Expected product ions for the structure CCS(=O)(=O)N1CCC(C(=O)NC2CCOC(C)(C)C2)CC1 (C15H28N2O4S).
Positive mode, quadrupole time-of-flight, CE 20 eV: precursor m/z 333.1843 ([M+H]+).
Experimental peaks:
ions <- data.frame(MZ = c(69.071, 95.086, 113.097, 176.075, 204.069, 221.096, 223.094, 247.112, 259.112, 277.122, 333.185),
  ab = c(4, 52, 38, 18, 44, 100, 3, 20, 7, 4, 54),
  ion = c("C5H9+", "C7H11+", "C7H13O+", "C7H14NO2S+", "C8H14NO3S+", "C8H17N2O3S+", NA, "C10H19N2O3S+", "C11H19N2O3S+", "C11H21N2O4S+", "C15H29N2O4S+"))
